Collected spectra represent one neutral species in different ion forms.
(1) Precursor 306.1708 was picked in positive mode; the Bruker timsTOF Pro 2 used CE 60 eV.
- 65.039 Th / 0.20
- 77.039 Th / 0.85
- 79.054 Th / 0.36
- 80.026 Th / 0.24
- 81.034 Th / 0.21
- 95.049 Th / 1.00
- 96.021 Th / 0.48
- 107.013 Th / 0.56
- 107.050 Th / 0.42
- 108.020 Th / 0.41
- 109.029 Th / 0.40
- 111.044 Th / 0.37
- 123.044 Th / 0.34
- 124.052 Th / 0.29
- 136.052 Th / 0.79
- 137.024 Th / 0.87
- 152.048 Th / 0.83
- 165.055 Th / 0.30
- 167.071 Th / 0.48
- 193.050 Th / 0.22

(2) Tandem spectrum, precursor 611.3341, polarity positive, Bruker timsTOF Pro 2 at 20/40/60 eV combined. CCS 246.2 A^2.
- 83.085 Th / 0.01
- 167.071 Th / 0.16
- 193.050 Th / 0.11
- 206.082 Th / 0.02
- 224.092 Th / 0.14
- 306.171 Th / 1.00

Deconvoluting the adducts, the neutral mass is 305.1635 from 306.1708 as [M+H]+, 305.1634 from 611.3341 as [2M+H]+.
- Which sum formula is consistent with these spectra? C17H23NO4
- Major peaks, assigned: from the [M+H]+ precursor, 137.024 C7H5O3+, 136.052 C8H8O2+, 107.013 C6H3O2+, 95.049 C6H7O+, 77.039 C6H5+
- Structure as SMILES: COc1cc(C(=O)N(C)C2CCCCC2)cc2c1OCCO2
